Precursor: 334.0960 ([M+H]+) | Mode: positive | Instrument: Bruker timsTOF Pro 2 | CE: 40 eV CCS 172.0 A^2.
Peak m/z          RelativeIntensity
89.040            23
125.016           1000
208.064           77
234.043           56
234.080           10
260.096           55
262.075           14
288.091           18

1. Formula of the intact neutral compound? C16H16ClN3O3
2. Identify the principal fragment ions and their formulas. 260.096 C14H15ClN3+; 234.043 C11H9ClN3O+; 208.064 C10H11ClN3+; 125.016 C7H6Cl+
3. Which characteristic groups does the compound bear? carboxylic acid; amide; benzene ring; imidazole; aryl chloride
4. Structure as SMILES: O=C(O)C1CCC1C(=O)Nc1nccn1Cc1ccccc1Cl
